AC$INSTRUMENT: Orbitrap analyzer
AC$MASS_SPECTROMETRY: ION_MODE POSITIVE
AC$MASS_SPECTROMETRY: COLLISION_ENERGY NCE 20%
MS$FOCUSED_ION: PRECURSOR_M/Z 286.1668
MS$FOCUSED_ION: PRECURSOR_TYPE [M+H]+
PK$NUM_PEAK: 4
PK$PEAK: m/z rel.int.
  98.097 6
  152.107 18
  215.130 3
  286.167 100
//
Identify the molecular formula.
C15H19N5O
Assigned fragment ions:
152.107 C9H14NO+, 98.097 C6H12N+
Report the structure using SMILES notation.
n1cnc2[nH]ccc2c1NC1CCC(C)N(C(=O)C=C)C1
